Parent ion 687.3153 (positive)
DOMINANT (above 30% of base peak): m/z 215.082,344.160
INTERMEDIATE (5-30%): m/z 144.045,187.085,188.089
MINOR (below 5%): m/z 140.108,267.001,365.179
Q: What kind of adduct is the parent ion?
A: [2M+H]+
Q: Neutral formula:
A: C18H21N3O4
Q: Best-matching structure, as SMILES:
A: CN(CC(=O)N1CCCC(C(=O)O)C1)C(=O)c1cccc(CC#N)c1
Q: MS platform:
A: Bruker timsTOF Pro 2
Q: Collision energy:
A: stepped 20/40/60 eV
Q: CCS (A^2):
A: 238.1
